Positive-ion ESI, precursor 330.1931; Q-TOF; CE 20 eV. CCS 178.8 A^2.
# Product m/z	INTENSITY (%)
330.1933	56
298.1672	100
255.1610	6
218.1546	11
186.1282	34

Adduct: [M+H]+
Candidate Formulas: C17H23N5O2 (+2.0 ppm), C17H31NOS2 (+3.4 ppm), C14H27ClF3N3 (+3.8 ppm); 26 CHNOPSFCl formulas within 10 ppm
Formula: C17H23N5O2
Fragments: 298.1672 C16H20N5O+, 218.1546 C14H20NO+, 186.1282 C13H16N+
Groups: amide, methoxy, tertiary amine, benzene ring, piperidine
Smiles: COC(CN1CCCC(n2cnc(C(N)=O)n2)C1)c1ccccc1
